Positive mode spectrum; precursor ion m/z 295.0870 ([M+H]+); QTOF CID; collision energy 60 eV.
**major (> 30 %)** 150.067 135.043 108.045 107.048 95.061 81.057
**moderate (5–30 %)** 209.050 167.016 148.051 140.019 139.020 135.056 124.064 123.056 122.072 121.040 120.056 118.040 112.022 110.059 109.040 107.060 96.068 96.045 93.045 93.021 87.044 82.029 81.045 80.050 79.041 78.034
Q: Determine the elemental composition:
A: C12H14N4O3S
Q: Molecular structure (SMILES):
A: COC(=O)CCSc1nncn1-c1ccc(OC)nc1
